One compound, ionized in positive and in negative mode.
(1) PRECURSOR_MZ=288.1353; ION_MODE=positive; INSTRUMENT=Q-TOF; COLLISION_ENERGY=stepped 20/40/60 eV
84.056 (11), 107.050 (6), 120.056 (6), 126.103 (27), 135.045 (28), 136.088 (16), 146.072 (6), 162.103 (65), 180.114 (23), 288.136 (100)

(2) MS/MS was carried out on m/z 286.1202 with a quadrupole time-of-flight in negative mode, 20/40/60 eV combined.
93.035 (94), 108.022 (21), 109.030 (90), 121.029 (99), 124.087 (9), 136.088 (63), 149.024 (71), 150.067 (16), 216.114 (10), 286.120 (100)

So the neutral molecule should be 287.1280 from 288.1353 as [M+H]+; 287.1275 from 286.1202 as [M-H]-.
{"formula": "C15H17N3O3", "fragments": "from the [M-H]- precursor, 149.024 C8H5O3-, 136.088 C7H10N3-, 121.029 C7H5O2-, 109.030 C6H5O2-, 93.035 C6H5O-", "smiles": "C1Oc2ccccc2OC1C(=O)Nc1cc(C(C)C)n[nH]1"}
